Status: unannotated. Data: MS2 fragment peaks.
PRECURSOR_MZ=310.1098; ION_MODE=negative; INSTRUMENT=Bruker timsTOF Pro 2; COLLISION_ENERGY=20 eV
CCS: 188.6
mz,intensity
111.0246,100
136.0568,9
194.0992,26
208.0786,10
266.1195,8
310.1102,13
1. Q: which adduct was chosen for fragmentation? [M-H]-
2. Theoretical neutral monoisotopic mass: 311.1169
3. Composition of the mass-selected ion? C15H17FNO5-
4. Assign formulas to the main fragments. 266.1195 C14H17FNO3-; 208.0786 C11H11FNO2-; 194.0992 C11H13FNO-; 136.0568 C8H7FN-; 111.0246 C6H4FO-
5. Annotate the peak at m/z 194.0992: C11H13FNO-
6. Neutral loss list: CO2 (carbon dioxide) to 266.1195
7. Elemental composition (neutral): C15H18FNO5
8. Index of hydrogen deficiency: 7
9. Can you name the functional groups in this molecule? carboxylic acid, amide, benzene ring, morpholine, aryl fluoride
10. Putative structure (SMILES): CC(Oc1cccc(F)c1)C(=O)N1CCOCC1CC(=O)O
